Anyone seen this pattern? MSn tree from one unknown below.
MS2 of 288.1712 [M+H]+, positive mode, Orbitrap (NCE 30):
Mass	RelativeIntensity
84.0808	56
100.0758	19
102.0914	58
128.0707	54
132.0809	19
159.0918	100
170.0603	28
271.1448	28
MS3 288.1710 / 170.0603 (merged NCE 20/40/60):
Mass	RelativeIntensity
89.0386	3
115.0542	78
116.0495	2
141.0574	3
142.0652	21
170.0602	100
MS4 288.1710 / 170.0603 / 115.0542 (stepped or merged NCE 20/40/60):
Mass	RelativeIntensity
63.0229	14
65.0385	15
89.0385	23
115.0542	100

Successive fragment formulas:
C16H22N3O2+, minus C5H14N2O gives C11H8NO+, minus C2HNO gives C9H7+
FORMULA: C16H21N3O2
SMILES: NC(Cc1c[nH]c2ccccc12)C(=O)N1CCCC(O)C1
